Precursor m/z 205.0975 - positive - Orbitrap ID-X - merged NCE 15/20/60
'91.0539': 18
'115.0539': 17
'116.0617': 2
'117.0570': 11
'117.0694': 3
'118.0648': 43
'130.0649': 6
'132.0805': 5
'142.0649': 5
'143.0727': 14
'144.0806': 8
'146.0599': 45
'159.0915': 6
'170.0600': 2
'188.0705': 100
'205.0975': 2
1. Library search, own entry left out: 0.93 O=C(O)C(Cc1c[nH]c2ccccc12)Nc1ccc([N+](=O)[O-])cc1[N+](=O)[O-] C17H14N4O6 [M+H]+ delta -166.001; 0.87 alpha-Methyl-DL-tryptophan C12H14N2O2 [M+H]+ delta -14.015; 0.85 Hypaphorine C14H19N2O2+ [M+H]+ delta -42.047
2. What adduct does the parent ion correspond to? [M+H]+
3. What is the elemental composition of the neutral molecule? C11H12N2O2
4. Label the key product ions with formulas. 188.0705 C11H10NO2+, 159.0915 C10H11N2+, 144.0806 C10H10N+, 143.0727 C10H9N+, 130.0649 C9H8N+, 118.0648 C8H8N+, 117.0570 C8H7N+, 115.0539 C9H7+
5. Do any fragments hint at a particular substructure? 159.0915 = tryptophan immonium; 130.0649 = indolylmethyl (quinolinium)
6. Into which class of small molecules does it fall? Indoles and derivatives / Indolyl carboxylic acids and derivatives
7. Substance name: L-tryptophan
8. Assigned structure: c12ccccc1[nH]cc2CC(N)C(=O)O
9. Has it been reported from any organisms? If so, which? Atractylodes lancea, Solanum lycopersicum, Caenorhabditis elegans and 29 more
